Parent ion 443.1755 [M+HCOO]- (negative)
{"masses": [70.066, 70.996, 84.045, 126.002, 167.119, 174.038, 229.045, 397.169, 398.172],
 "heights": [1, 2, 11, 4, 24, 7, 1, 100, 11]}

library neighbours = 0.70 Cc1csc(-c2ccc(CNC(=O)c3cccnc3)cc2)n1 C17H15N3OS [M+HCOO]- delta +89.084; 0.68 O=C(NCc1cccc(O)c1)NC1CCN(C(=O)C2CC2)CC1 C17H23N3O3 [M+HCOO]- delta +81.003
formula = C21H26N4O2S
fragments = 397.169 C21H25N4O2S-, 174.038 C10H8NS-, 167.119 C9H15N2O-, 84.045 C4H6NO-
rdbe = 11
smiles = Cc1nc(-c2ccccc2)sc1CNC(=O)N1CCCN(C(=O)C2CC2)CC1
instrument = Bruker timsTOF Pro 2
collision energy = 20/40/60 eV combined
ccs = 208.6
